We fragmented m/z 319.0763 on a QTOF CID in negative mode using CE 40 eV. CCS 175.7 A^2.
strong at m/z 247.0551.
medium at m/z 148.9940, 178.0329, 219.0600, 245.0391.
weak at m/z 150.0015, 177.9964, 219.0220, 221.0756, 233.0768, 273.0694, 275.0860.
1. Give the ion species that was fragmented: [M-H]-
2. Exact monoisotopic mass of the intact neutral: 320.0831
3. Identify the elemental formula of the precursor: C15H15N2O4S-
4. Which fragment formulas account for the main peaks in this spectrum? 247.0551 C12H11N2O2S-, 245.0391 C12H9N2O2S-, 219.0600 C11H11N2OS-, 178.0329 C9H8NOS-, 148.9940 C7H3NOS-
5. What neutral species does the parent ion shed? C3H6O2 (C3H6O2 (methyl acetate or propionic acid)) to 245.0391
6. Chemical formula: C15H16N2O4S
7. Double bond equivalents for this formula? 9
8. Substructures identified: carboxylic acid; amide; lactam; thioether; benzene ring; pyrrolidine
9. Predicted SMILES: O=C1CCSc2ccc(C(=O)N3CCCC3C(=O)O)cc2N1
10. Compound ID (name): (2R)-1-(4-oxo-2,3,4,5-tetrahydro-1,5-benzothiazepine-7-carbonyl)pyrrolidine-2-carboxylic acid
